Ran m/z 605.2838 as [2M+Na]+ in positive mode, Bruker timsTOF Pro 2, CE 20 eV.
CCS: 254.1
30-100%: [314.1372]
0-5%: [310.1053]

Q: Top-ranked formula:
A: C16H21NO4
